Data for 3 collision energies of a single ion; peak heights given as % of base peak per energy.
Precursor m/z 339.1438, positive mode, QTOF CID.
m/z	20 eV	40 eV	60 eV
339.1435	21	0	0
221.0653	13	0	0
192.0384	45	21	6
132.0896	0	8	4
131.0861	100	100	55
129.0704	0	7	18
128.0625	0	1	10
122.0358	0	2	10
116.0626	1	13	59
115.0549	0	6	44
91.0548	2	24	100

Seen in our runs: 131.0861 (C10H11+) tops the low-energy scan, 91.0548 (C7H7+) tops the high-energy scan.
adduct	[M+H]+
fragments	221.0653 C7H8F3N4O+, 192.0384 C6H5F3N3O+, 131.0861 C10H11+, 129.0704 C10H9+, 91.0548 C7H7+
formula	C16H17F3N4O
smiles	O=C(NCc1ccc(C2CC2)cc1)Nc1cnn(CC(F)(F)F)c1
